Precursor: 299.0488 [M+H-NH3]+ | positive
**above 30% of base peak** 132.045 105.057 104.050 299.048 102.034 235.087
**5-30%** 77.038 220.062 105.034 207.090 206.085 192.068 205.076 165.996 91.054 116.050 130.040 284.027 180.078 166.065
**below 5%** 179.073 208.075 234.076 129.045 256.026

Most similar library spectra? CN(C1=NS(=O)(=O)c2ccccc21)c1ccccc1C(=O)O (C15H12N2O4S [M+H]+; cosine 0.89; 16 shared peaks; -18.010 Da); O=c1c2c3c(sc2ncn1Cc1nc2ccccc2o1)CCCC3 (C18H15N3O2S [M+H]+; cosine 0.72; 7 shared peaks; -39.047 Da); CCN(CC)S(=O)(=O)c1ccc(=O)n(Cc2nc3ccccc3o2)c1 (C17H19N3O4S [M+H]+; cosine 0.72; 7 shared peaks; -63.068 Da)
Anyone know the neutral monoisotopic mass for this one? 315.0678
Formula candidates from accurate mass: C15H13N3O3S (+1.0 ppm), C13H15FNO5P (+2.8 ppm), C17H11F2NO3 (-8.3 ppm); 62 CHNOPSFCl formulas within 10 ppm
Candidate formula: C15H13N3O3S
Assigned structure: O=C(N)c1ccccc1N(C)S(=O)(=O)c1ccccc1C#N
Instrument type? Bruker timsTOF Pro 2
Collision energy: 40 eV
Collision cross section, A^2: 159.8
